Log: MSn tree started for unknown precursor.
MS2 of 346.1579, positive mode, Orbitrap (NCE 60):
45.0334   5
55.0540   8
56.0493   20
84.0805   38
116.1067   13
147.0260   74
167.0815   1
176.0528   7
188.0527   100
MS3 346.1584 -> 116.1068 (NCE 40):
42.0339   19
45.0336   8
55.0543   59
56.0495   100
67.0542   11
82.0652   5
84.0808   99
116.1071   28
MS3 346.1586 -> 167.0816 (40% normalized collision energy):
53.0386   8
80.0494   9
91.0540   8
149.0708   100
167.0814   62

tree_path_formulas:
C18H24N3O2S+ -(C12H10N2OS)-> C6H14NO+
1. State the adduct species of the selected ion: [M+H]+
2. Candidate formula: C18H23N3O2S
3. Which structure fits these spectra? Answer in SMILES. COCC1CCN(C(=O)NCc2ccc(-c3csc(C)n3)cc2)C1
